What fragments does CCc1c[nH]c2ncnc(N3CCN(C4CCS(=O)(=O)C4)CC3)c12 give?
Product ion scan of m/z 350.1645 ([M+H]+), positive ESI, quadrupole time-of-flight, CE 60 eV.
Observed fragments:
dominant, above 30% of base peak	174.091	189.115 [C10H13N4+]	215.130 [C12H15N4+]
intermediate, 5-30%	146.072 [C8H8N3+]	162.103	173.083 [C9H9N4+]	200.106
CCS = 180.7
